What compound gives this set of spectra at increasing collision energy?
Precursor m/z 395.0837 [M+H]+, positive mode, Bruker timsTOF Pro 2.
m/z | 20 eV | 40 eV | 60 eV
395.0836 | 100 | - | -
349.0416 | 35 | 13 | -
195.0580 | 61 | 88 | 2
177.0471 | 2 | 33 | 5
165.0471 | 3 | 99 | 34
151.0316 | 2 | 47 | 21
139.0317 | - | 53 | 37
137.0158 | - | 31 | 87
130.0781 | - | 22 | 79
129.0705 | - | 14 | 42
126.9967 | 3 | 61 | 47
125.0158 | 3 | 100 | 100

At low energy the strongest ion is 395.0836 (C18H20ClN2O4S+), but at high energy 125.0158 (C7H6Cl+) outgrows it.
1. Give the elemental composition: C18H19ClN2O4S
2. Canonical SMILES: CCOC(=O)c1csc(NC(=O)C2(c3ccc(Cl)cc3)CCOCC2)n1
